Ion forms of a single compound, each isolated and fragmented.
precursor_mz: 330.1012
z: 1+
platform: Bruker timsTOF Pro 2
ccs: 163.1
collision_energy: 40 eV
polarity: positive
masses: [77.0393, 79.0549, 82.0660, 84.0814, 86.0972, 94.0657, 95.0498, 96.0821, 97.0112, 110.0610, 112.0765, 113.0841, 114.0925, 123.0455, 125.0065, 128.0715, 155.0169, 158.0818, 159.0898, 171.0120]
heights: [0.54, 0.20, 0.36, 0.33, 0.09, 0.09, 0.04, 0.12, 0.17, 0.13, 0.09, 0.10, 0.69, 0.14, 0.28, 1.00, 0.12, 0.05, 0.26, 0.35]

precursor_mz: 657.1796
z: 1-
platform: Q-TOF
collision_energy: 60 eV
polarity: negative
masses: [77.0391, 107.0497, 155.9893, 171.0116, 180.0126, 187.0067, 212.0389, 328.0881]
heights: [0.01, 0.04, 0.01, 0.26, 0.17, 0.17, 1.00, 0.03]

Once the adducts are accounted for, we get 329.0939 from 330.1012 as [M+H]+; 329.0934 from 657.1796 as [2M-H]-.
- Which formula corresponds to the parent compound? C14H19NO6S
- Product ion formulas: from the [M+H]+ precursor, 171.0120 C7H7O3S+, 128.0715 C6H10NO2+, 114.0925 C6H12NO+, 82.0660 C5H8N+, 77.0393 C6H5+
- Give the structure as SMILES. COc1ccccc1S(=O)(=O)N1CC(C)(C)OCC1C(=O)O
- Which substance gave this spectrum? 4-(2-methoxybenzenesulfonyl)-6,6-dimethylmorpholine-3-carboxylic acid
